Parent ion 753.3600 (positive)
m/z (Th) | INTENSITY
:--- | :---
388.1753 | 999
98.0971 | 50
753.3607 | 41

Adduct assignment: [2M+Na]+
Write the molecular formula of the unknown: C20H23N5O2
Can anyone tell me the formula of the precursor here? C40H46N10NaO4+
Write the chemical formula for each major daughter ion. 388.1753 C20H23N5NaO2+, 98.0971 C6H12N+
Exam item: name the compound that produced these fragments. 2-(1-methyl-1H-pyrazol-4-yl)-1-[2-(5-phenyl-1,2,4-oxadiazol-3-yl)azepan-1-yl]ethan-1-one
Which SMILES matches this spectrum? Cn1cc(CC(=O)N2CCCCCC2c2noc(-c3ccccc3)n2)cn1
MS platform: Bruker timsTOF Pro 2
Energy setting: stepped 20/40/60 eV
Collision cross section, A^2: 266.4
